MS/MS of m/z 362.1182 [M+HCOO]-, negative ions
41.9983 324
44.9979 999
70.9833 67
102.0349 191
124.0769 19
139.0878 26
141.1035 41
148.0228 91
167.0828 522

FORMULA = C16H19N3O2S
PRECURSOR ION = C17H20N3O4S-
FRAGMENTS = 167.0828 C8H11N2O2-, 148.0228 C8H6NS-, 141.1035 C7H13N2O-, 41.9983 CNO-
DIAGNOSTIC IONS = 41.9983 = cyanate
GROUPS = amide, benzene ring
SMILES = NC(=O)C1CCCCC1NC(=O)Cc1nsc2ccccc12
INSTRUMENT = Orbitrap ID-X
COLLISION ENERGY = NCE 60%
